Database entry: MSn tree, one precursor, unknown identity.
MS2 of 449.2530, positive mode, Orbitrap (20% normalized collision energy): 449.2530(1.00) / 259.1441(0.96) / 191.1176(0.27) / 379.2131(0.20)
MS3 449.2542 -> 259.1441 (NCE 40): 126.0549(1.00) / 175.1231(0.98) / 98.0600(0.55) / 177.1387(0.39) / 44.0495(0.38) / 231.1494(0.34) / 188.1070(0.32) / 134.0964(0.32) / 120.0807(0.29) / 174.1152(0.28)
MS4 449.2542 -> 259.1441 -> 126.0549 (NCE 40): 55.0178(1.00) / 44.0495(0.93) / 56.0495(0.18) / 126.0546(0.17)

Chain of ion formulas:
C26H33N4O3+ -(C11H14N2O)-> C15H19N2O2+ -(C9H11N)-> C6H8NO2+
ADDUCT: [M+H]+
FORMULA: C26H32N4O3
SMILES: Cc1cccc(N2CCN(C(=O)C3CC(=O)N(c4cccc(NC(=O)C(C)C)c4)C3)CC2)c1
NAME: 2-METHYL-N-(3-{4-[4-(3-METHYLPHENYL)PIPERAZINE-1-CARBONYL]-2-OXOPYRROLIDIN-1-YL}PHENYL)PROPANAMIDE
